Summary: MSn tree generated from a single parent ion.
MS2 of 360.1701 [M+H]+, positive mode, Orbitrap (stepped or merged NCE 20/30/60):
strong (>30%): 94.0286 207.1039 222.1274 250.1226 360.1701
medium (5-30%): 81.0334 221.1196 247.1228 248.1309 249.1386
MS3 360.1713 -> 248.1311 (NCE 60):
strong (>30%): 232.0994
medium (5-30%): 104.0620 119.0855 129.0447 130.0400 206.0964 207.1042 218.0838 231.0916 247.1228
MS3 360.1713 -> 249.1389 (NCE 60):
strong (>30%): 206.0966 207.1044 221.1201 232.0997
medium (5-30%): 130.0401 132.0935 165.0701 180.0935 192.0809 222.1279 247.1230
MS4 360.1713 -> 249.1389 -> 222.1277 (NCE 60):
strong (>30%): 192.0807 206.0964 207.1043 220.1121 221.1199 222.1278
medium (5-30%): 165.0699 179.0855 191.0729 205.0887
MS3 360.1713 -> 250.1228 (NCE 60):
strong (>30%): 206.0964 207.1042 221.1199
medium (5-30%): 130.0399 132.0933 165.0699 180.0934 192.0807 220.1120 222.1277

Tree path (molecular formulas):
C22H22N3O2+ -(C5H6NO2)-> C17H16N2+
C22H22N3O2+ -(C5H5NO2)-> C17H17N2+ -(CHN)-> C16H16N+
C22H22N3O2+ -(C5H6N2O)-> C17H16NO+
Q: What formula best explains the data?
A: C22H21N3O2
Q: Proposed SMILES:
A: c1coc(C=NNC(=O)c2cccc(N3Cc4cc(C)c(C)cc4C3)c2)c1
